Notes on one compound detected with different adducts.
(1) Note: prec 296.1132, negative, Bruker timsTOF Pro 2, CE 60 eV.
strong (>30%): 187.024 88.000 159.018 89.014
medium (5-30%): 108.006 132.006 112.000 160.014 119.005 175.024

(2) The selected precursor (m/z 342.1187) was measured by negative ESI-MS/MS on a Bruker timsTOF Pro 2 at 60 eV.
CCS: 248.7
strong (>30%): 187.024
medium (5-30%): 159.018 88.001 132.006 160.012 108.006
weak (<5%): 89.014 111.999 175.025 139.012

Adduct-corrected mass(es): 297.1205 from 296.1132 as [M-H]-; 297.1205 from 342.1187 as [M+HCOO]-.
{"formula": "C13H14F3N5", "fragments": "from the [M-H]- precursor, 187.024 C6H2F3N4-", "smiles": "FC(F)(F)c1nnc2ccc(NCC3CC=CCC3)nn12"}
